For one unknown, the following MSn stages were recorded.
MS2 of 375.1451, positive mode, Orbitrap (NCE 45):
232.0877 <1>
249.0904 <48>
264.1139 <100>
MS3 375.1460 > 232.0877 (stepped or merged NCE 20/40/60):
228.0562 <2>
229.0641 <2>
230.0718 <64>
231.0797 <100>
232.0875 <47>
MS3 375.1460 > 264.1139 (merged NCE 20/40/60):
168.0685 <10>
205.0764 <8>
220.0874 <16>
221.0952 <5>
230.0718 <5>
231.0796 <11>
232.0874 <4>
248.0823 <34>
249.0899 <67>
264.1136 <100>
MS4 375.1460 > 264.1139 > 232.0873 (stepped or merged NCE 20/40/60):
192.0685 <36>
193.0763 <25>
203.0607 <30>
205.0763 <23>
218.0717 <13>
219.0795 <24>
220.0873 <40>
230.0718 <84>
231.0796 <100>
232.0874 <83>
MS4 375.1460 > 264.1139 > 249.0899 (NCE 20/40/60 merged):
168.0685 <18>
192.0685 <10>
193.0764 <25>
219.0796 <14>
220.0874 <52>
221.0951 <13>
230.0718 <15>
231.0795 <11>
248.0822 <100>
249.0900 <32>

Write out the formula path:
C21H19N4O3+ -(C6H9NO3)-> C15H10N3+
C21H19N4O3+ -(C5H5NO2)-> C16H14N3O+ -(CH4O)-> C15H10N3+
C21H19N4O3+ -(C5H5NO2)-> C16H14N3O+ -(CH3)-> C15H11N3O+
ADDUCT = [M+H]+
FORMULA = C21H18N4O3
SMILES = COc1ccc2c(n1)c(CCNC(=O)c1ccco1)c1n2Cc2cccnc2-1
NAME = nmdpef
